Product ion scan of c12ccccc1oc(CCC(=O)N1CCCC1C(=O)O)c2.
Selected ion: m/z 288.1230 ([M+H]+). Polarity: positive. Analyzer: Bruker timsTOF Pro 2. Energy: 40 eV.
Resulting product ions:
m/z | intensité (%)
----- | -----
70.0654 | 17
103.0557 | 2
116.0709 | 17
131.0498 | 100
